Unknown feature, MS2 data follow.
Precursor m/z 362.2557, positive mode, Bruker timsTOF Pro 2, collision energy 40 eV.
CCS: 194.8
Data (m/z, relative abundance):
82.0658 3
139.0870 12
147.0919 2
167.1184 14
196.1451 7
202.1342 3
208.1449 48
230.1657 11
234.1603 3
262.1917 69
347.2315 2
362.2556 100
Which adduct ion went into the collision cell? [M+H]+
What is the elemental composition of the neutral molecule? C19H31N5O2
Write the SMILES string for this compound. COCc1cc(N2CCC(N3CCCNC3=O)CC2)nc(C(C)(C)C)n1
